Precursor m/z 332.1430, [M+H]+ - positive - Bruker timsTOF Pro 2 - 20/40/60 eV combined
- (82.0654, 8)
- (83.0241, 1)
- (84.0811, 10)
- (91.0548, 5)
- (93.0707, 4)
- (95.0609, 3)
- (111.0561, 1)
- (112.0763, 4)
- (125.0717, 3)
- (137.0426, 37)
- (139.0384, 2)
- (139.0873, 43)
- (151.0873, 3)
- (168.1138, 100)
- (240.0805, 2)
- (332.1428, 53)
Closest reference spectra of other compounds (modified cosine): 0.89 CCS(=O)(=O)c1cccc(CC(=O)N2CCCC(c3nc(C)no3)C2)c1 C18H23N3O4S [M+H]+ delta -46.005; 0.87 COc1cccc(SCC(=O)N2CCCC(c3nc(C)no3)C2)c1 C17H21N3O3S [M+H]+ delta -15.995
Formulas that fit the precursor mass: C17H21N3O2S (+0.8 ppm), C12H24F2NO5P (-0.9 ppm), C16H26ClNO2S (-4.7 ppm); 52 CHNOPSFCl formulas within 10 ppm
Top-ranked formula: C17H21N3O2S
Q: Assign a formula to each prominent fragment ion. 168.1138 C8H14N3O+; 139.0873 C7H11N2O+; 137.0426 C8H9S+; 112.0763 C6H10NO+; 93.0707 C7H9+; 91.0548 C7H7+; 84.0811 C5H10N+; 82.0654 C5H8N+
Suggested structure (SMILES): c1(C)ccc(SCC(=O)N2CCCC(c3nc(C)no3)C2)cc1
Identified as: 1-[3-(3-methyl-1,2,4-oxadiazol-5-yl)piperidin-1-yl]-2-[(4-methylphenyl)sulfanyl]ethan-1-one
